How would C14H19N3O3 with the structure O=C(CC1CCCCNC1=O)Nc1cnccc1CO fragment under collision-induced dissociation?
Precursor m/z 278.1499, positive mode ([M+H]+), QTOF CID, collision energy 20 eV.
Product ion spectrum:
intense (over 30%) at m/z 107.0610 [C6H7N2+] / 154.0869 [C8H12NO2+] / 172.0974 / 278.1507 [C14H20N3O3+].
moderate (5 to 30%) at m/z 125.0715 [C6H9N2O+].
faint (up to 5%) at m/z 260.1404 [C14H18N3O2+].
CCS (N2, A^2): 165.7
